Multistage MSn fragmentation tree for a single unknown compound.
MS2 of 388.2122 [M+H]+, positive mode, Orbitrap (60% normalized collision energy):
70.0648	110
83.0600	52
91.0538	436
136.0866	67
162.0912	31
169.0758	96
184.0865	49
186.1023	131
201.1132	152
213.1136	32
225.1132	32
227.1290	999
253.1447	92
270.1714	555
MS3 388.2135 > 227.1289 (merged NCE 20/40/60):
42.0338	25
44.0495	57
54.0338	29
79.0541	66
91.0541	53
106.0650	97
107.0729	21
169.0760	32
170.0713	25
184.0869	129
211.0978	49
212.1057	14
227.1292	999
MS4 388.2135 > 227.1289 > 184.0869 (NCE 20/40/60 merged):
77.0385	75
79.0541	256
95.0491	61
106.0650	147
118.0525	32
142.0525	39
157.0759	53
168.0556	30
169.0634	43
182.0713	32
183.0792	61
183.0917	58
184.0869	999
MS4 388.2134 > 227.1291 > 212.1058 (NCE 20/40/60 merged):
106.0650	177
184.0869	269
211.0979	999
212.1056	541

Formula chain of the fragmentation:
C23H26N5O+ -(C10H11NO)-> C13H15N4+ -(C2H5N)-> C11H10N3+
C23H26N5O+ -(C10H11NO)-> C13H15N4+ -(CH3)-> C12H12N4+
What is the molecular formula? C23H25N5O. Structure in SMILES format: Cc1ccc(Nc2ccc(N3CCN(C(=O)Cc4ccccc4)CC3)nn2)cc1.
